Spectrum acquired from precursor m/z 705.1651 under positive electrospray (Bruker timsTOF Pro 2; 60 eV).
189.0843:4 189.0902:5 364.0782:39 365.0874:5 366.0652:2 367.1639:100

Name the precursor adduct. [2M+Na]+. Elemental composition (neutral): C14H19N3O3S2. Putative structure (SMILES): Cc1cc(S(=O)(=O)Nc2cc(C3CCOCC3)[nH]n2)sc1C. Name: 4,5-dimethyl-N-[5-(oxan-4-yl)-1H-pyrazol-3-yl]thiophene-2-sulfonamide.
